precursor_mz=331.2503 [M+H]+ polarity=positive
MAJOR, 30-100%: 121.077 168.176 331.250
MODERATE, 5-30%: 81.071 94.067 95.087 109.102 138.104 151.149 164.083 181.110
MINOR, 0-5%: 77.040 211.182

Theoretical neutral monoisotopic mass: 330.2420. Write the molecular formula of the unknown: C19H30N4O. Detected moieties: urea; pyrazole. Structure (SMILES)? C1(NC(=O)NC2CCc3cn[nH]c3C2)CCC2(CCCCC2)CC1. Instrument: Bruker timsTOF Pro 2. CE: 20/40/60 eV combined.
